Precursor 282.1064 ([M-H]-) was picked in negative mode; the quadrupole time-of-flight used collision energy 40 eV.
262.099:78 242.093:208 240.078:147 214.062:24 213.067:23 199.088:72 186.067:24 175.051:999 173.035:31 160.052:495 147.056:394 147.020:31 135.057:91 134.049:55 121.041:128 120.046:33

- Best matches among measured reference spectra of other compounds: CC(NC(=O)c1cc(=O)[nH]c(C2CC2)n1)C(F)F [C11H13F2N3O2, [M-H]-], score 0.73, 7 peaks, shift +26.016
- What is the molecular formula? C13H15F2N3O2
- Major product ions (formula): 175.051 C9H7N2O2-; 160.052 C8H6N3O-; 147.056 C8H7N2O-
- Structure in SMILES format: O=C(c1cc(=O)[nH]c(C2CC2)n1)N1CCCC1C(F)F
